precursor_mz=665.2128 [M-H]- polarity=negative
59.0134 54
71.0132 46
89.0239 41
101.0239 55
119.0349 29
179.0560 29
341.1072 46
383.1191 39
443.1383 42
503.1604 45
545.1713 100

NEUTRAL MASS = 666.2219
FORMULA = C24H42O21
PRECURSOR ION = C24H41O21-
FRAGMENTS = 545.1713 C20H33O17-; 101.0239 C4H5O3-; 59.0134 C2H3O2-
DIAGNOSTIC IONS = 59.0134 = acetate or sugar cross-ring ion
NAME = Isomaltotetraose
SMILES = OCC1OC(OCC2OC(OCC3OC(OCC4OC(O)C(O)C(O)C4O)C(O)C(O)C3O)C(O)C(O)C2O)C(O)C(O)C1O
REPORTED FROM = Lentinula edodes
INSTRUMENT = Orbitrap ID-X
COLLISION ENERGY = stepped or merged NCE 15/20/60
